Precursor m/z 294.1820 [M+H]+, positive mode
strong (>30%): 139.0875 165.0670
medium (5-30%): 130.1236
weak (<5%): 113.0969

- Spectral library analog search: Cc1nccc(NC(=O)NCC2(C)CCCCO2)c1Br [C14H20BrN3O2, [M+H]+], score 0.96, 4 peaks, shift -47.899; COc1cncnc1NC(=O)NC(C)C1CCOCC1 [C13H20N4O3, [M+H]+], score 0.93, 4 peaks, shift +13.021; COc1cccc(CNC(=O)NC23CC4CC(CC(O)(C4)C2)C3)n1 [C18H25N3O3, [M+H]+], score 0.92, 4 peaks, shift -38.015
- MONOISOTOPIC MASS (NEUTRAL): 293.1739
- Best-fit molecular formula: C15H23N3O3
- What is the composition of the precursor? C15H24N3O3+
- Degree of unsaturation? 6
- Identified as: 1-(1,4-dimethyl-2-oxo-1,2-dihydropyridin-3-yl)-3-[1-(oxolan-2-yl)propyl]urea
- Which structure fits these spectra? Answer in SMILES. CCC(NC(=O)Nc1c(C)ccn(C)c1=O)C1CCCO1
- Instrument: Bruker timsTOF Pro 2
- Collision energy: 20 eV
